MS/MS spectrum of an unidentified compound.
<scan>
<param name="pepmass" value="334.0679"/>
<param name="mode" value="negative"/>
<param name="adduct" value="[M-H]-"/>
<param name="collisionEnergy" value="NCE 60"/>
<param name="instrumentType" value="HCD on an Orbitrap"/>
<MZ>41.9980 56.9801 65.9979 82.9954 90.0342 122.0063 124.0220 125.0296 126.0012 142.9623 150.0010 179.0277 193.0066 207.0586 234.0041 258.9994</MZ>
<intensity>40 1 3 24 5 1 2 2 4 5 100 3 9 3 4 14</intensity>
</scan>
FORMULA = C15H17N3O2S2
GROUPS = amide, tertiary amine, thiophene
SMILES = CCN1CCc2c(sc(NC(=O)c3cccs3)c2C(N)=O)C1
